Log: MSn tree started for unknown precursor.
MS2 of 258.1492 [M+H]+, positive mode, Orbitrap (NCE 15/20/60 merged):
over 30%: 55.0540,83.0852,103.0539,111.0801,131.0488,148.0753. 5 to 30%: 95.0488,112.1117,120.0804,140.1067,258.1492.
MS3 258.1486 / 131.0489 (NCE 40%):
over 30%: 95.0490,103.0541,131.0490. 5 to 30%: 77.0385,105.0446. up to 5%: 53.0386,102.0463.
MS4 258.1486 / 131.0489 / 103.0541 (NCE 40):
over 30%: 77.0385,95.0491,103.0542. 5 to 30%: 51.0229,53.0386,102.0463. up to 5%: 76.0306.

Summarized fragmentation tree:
C16H20NO2+, minus C7H13NO gives C9H7O+, minus CO gives C8H7+
Identify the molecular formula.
C16H19NO2
Candidate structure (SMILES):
CC1(C)CC(C(=O)NCc2coc3ccccc23)C1
